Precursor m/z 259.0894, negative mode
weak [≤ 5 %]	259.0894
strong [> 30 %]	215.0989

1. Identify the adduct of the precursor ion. [M-H]-
2. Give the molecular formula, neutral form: C14H13FN2O2
3. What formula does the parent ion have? C14H12FN2O2-
4. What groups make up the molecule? carboxylic acid; benzene ring; imidazole; aryl fluoride
5. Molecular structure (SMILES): Cc1cc(F)c(C(=O)O)cc1-n1cnc(C2CC2)c1
6. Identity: 5-(4-cyclopropyl-1H-imidazol-1-yl)-2-fluoro-4-methylbenzoic acid
7. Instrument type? Orbitrap ID-X
8. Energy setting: NCE 15
